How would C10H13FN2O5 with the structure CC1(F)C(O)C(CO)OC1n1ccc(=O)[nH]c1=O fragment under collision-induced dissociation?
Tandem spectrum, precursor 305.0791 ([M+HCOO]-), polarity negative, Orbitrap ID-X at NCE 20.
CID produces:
239.066:100[C10H11N2O5-] 196.061:6[C9H10NO4-] 41.998:4[CNO-] 44.998:3 111.019:2[C4H3N2O2-]
